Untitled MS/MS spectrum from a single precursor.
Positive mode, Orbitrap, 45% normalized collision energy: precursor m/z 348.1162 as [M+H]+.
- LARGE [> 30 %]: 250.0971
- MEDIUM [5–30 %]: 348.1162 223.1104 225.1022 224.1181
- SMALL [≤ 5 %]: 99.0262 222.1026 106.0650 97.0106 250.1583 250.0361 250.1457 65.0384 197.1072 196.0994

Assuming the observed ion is [M+H]+, M is 348.1162 - 1.0073 = 347.1089 Da.
Q: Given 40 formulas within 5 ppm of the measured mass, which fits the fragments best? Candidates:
C10H15F2N9OS +0.3 ppm, 99%
C20H17N3OS -0.9 ppm, 99%
C12H21N5O3S2 +1.0 ppm, 99%
C12H19ClFN7S -1.7 ppm, 99%
C17H18FN3O2S -4.2 ppm, 99%
C20H17N3OS or C12H21N5O3S2? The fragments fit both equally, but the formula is C20H17N3OS (-0.9 ppm, RDBE 14).
Assigned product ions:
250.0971 C15H12N3O+, loss of C5H6S
224.1181 C14H14N3+, loss of C6H4OS
223.1104 C14H13N3+, loss of C6H5OS
99.0262 C5H7S+, loss of C15H11N3O
For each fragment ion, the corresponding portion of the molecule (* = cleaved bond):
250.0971 *C(=O)Nc1ccc(-c2nc3ccc(C)cc3[nH]2)cc1
224.1181 *Nc1ccc(-c2nc3ccc(C)cc3[nH]2)cc1
223.1104 *Nc1ccc(-c2nc3ccc(C)cc3[nH]2)cc1
99.0262 *Cc1cccs1
Verdict: Cc1ccc2nc(-c3ccc(NC(=O)Cc4cccs4)cc3)[nH]c2c1 (formula C20H17N3OS).
